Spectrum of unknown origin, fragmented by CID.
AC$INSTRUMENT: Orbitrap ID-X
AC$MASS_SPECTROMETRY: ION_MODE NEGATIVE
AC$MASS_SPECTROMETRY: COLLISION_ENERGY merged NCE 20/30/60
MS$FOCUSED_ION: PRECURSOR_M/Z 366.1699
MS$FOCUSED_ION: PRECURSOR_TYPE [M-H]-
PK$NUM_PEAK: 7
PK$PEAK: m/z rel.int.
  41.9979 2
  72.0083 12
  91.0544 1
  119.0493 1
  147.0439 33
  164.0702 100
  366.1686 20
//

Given [M-H]-, one obtains M = 366.1699 + 1.0073 = 367.1772 Da.
Taking C22H25NO4 from the 27 candidates at 5 ppm (-3.2 ppm error, RDBE 11).
Key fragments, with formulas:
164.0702 C9H10NO2-, loss of C13H14O2
147.0439 C9H7O2-, loss of C13H17NO2
72.0083 C2H2NO2-, loss of C20H22O2
Rough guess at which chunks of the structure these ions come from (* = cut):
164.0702 *NC(Cc1ccccc1)C(=O)O
147.0439 *C(Cc1ccccc1)C(=O)O
72.0083 *NC(*)C(=O)O
Formula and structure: C22H25NO4; CC1(C)CCc2cc(CC(=O)NC(Cc3ccccc3)C(=O)O)ccc2O1
Identify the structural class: Organic acids and derivatives / Carboxylic acids and derivatives
